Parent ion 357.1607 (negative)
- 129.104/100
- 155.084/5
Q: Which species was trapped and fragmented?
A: [M+HCOO]-
Q: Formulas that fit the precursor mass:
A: C14H24N4O2S (+1.6 ppm), C16H25ClN2O2 (+6.5 ppm), C15H25N2O3P (+7.1 ppm); 27 CHNOPSFCl formulas within 10 ppm
Q: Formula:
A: C14H24N4O2S
Q: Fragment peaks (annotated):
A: 155.084 C7H11N2O2-, 129.104 C6H13N2O-
Q: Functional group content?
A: amide, urea, thiazole
Q: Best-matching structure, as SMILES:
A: CCC(NC(=O)NCC(=O)NCC(C)C)c1nc(C)cs1
Q: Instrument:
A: Bruker timsTOF Pro 2
Q: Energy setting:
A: 40 eV
Q: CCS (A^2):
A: 189.3
